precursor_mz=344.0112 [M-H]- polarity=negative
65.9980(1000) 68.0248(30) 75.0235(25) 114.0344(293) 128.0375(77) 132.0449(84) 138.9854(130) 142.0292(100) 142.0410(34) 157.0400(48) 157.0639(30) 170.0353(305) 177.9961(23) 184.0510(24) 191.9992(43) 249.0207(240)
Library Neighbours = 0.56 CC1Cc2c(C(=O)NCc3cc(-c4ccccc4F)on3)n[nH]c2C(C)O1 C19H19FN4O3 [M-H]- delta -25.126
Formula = C12H12ClN3O5S
Fragments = 138.9854 C6H3O2S-
Smiles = n1(C)nc(NS(=O)(=O)c2ccc(C(=O)O)c(Cl)c2)cc1OC
Instrument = Orbitrap ID-X
Collision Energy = NCE 60
